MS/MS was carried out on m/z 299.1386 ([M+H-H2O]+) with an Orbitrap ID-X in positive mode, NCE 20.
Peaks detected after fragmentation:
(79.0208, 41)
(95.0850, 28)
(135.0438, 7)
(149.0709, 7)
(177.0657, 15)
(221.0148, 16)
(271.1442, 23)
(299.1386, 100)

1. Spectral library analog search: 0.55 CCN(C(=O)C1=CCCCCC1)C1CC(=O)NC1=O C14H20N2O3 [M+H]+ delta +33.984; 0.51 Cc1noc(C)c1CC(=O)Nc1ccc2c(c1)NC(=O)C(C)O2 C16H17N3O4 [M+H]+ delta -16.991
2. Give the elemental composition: C17H20N2O4
3. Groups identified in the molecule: carboxylic acid; amide; benzene ring
4. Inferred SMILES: CC(=O)Nc1ccc(NC(=O)C2CC(C)=CCC2C(=O)O)cc1
5. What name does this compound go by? 6-[(4-acetamidophenyl)carbamoyl]-4-methylcyclohex-3-ene-1-carboxylic acid
